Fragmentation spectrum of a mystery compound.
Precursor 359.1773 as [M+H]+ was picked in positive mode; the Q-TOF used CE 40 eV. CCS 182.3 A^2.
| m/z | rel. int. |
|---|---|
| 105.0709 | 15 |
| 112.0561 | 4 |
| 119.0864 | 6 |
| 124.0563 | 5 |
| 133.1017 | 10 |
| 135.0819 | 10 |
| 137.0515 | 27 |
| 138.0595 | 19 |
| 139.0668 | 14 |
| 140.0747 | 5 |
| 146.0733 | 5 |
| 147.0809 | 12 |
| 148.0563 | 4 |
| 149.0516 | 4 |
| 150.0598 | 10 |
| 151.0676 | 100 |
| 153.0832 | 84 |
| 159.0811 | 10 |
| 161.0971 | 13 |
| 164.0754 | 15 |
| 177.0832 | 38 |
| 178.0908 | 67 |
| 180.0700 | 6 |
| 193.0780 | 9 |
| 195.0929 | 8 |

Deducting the [M+H]+ adduct from the precursor gives 359.1773 - 1.0073 = 358.1700 Da.
For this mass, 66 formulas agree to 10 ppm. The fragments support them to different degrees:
C17H24F2N2O4 -1.1 ppm, 98%
C20H23FN2O3 +2.1 ppm, 100%
C14H24FN6O2P +5.0 ppm, 100%
Fragment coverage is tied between C20H23FN2O3 and C14H24FN6O2P; the assignment is C20H23FN2O3 (+2.1 ppm, RDBE 10).
Product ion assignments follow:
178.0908 C10H11FN2+, loss of C10H13O3
177.0832 C10H10FN2+, loss of C10H14O3
164.0754 C9H9FN2+, loss of C11H15O3
153.0832 C8H10FN2+, loss of C12H14O3
151.0676 C8H8FN2+, loss of C12H16O3
138.0595 C7H7FN2+, loss of C13H17O3
137.0515 C7H6FN2+, loss of C13H18O3
What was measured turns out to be Cc1ccc(OCC(O)CN2CCC(=O)Nc3cc(F)ccc32)c(C)c1, i.e. C20H23FN2O3.
